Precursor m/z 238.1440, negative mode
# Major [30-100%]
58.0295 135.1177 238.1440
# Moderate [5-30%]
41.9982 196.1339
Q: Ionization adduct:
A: [M-H]-
Q: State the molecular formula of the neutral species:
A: C13H21NO3
Q: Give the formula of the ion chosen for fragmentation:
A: C13H20NO3-
Q: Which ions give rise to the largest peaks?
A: 196.1339 C11H18NO2-, 135.1177 C10H15-, 58.0295 C2H4NO-, 41.9982 CNO-
Q: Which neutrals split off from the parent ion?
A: C2H2O (ketene) to 196.1339
Q: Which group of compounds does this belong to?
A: Amino acids, peptides, and analogues
Q: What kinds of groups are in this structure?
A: carboxylic acid, amide
Q: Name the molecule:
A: (5E,7E)-3-acetamidoundeca-5,7-dienoic acid
Q: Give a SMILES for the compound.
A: CCCC=CC=CCC(CC(=O)O)NC(C)=O
Q: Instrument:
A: Orbitrap ID-X, MSn scans merged into one pseudo-MS2
Q: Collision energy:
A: stepped or merged NCE 20/30/40/60
